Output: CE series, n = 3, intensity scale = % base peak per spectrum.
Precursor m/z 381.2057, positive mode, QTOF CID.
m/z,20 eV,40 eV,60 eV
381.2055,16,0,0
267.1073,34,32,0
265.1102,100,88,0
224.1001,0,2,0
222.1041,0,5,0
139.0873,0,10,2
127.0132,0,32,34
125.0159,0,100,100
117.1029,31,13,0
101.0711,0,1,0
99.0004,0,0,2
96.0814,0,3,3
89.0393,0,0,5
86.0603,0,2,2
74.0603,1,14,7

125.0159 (C7H6Cl+) becomes the base peak at high energy, while 265.1102 (C14H18ClN2O+) holds that role at low energy.
1. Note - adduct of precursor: [M+H]+
2. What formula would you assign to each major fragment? 265.1102 C14H18ClN2O+; 139.0873 C7H11N2O+; 125.0159 C7H6Cl+; 117.1029 C5H13N2O+; 74.0603 C3H8NO+
3. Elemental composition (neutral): C19H29ClN4O2
4. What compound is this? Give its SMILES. CNC(=O)CCN(C)C(=O)NCC1CCN(Cc2ccccc2Cl)CC1
